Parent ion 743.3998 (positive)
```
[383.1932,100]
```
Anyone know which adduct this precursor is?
[2M+Na]+
Elemental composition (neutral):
C20H28N2O4
Instrument:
Bruker timsTOF Pro 2
Energy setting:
stepped 20/40/60 eV
CCS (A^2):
272.4
